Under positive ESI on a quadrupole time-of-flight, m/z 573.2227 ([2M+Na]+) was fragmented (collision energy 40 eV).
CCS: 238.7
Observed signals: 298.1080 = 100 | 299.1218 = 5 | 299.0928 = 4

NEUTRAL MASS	275.1158
FORMULA	C15H17NO4
